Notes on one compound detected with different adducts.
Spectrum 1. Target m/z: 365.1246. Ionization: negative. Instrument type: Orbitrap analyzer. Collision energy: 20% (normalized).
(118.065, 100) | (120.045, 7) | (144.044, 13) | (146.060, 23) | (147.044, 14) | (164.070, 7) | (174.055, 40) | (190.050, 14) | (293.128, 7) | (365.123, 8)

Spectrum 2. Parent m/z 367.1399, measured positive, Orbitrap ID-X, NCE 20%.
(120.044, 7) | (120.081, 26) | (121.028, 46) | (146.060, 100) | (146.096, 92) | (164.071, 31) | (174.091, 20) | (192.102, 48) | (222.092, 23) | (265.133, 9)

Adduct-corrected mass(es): 366.1319 from 365.1246 as [M-H]-; 366.1326 from 367.1399 as [M+H]+.
{"formula": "C19H18N4O4", "fragments": "from the [M-H]- precursor, 146.060 C9H8NO-; 144.044 C9H6NO-; 118.065 C8H8N-", "smiles": "CC(C(=O)NC(Cc1ccccc1)C(=O)O)n1nnc2ccccc2c1=O"}
